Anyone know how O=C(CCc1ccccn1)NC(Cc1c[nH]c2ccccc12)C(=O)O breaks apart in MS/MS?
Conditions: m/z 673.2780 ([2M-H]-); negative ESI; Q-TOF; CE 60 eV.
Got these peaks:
- BIG PEAKS: 203.083,207.078
- MID-SIZE PEAKS: 74.025,116.050,149.072,163.087,189.067,292.147,336.137
- SMALL PEAKS: 132.045,159.092,186.055
